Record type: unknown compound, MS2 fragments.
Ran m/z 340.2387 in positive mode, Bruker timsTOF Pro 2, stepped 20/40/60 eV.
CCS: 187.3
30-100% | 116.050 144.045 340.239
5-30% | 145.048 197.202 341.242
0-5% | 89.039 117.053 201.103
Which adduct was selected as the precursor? [M+H]+. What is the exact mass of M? 339.2311. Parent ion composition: C21H30N3O+. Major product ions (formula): 197.202 C12H25N2+; 144.045 C9H6NO+; 116.050 C8H6N+. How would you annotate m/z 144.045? C9H6NO+. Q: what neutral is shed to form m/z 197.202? C9H5NO. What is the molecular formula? C21H29N3O. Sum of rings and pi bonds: 9. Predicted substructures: amide; tertiary amine; benzene ring; indole. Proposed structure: O=C(c1ccc2cc[nH]c2c1)N1CCCN(CC2CCCCC2)CC1.
